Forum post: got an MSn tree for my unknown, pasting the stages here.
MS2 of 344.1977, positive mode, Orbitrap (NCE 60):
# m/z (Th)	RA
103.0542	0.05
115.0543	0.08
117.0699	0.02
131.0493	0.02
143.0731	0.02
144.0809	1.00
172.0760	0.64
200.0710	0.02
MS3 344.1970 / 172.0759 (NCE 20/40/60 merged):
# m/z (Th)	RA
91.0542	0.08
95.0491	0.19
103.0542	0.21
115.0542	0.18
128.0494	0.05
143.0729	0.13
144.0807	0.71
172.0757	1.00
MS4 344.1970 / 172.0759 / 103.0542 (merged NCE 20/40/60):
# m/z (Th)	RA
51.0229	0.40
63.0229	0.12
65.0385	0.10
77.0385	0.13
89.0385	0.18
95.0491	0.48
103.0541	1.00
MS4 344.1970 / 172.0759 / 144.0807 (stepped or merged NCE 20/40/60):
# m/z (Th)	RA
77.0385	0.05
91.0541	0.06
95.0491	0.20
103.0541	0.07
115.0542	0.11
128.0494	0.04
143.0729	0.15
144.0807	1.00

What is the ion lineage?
C19H26N3O3+, minus C8H16N2O2 gives C11H10NO+, minus CO gives C10H10N+
Question: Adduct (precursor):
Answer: [M+H]+
Question: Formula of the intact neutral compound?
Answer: C19H25N3O3
Question: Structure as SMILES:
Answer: C(C)(O)CN1CCN(C(=O)c2c(C)c(=O)n(C)c3ccccc23)CC1
